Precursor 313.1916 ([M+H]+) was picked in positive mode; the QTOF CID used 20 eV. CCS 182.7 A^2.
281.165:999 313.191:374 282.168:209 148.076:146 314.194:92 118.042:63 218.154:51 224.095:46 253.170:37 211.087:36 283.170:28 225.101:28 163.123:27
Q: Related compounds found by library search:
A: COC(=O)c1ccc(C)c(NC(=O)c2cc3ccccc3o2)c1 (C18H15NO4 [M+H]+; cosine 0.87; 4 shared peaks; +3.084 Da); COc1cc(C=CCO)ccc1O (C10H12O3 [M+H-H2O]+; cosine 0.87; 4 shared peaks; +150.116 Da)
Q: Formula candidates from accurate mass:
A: C19H24N2O2 (+1.7 ppm), C13H26F2N2O4 (-5.6 ppm), C12H21FN8O (+6.7 ppm); 26 CHNOPSFCl formulas within 10 ppm
Q: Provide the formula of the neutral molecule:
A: C19H24N2O2
Q: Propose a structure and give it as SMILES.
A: c1cc(C(=O)N(CC(C)(C)C)c2cccnc2)ccc1COC
